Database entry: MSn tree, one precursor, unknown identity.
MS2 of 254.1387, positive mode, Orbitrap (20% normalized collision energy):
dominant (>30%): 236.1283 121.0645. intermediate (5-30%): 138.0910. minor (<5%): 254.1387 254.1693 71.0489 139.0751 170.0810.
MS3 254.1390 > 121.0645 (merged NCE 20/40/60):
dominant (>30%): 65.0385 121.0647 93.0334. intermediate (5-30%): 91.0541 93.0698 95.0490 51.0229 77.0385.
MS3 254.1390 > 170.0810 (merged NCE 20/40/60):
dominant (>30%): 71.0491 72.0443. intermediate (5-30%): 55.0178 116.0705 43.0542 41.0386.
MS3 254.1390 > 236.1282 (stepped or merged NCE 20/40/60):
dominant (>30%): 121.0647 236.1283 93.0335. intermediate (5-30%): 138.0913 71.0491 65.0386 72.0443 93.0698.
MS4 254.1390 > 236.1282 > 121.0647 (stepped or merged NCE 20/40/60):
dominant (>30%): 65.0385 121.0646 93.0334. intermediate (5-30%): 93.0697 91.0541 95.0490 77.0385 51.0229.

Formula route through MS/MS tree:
C13H20NO4+ -(C5H11NO3)-> C8H9O+
C13H20NO4+ -(C5H8O)-> C8H12NO3+
C13H20NO4+ -(H2O)-> C13H18NO3+ -(C5H9NO2)-> C8H9O+
{"adduct": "[M+H]+", "formula": "C13H19NO4", "smiles": "O=C(NC1C2CCC(C2)C1C(=O)O)C1CCCO1"}
